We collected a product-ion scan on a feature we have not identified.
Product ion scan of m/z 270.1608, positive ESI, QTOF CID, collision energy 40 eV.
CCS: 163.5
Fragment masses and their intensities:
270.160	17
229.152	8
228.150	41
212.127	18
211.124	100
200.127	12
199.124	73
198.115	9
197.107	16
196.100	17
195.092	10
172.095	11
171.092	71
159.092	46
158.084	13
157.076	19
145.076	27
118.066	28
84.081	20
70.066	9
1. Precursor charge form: [M+H]+
2. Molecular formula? C16H19N3O
3. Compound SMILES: CC(=O)N1CCCC(c2nc(-c3ccccc3)c[nH]2)C1
